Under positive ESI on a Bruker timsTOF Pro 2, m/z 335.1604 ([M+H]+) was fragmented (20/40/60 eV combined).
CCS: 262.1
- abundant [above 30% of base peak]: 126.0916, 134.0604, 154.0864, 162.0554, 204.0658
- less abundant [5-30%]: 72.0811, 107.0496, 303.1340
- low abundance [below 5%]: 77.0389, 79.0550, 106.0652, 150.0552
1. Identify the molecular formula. C17H22N2O5
2. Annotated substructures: ester, amide, lactam, methoxy, benzene ring
3. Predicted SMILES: COC(=O)C(C)(C)N(C)C(=O)CCN1C(=O)COc2ccccc21
